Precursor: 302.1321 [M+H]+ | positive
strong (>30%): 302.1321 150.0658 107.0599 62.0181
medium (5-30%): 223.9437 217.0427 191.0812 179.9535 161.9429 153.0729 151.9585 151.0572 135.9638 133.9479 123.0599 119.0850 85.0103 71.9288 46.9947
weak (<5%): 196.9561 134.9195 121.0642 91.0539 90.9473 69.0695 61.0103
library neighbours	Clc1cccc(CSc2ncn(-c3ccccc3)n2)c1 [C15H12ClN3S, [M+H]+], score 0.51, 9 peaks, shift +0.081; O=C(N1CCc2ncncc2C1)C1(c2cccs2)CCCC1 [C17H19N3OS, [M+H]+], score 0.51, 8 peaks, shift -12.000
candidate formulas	C16H19N3OS (-0.2 ppm), C13H17F2N3O3 (+3.4 ppm), C9H16FN9S (+4.9 ppm); 15 CHNOPSFCl formulas within 5 ppm
formula	C16H19N3OS
instrument	Orbitrap ID-X
collision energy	NCE 30
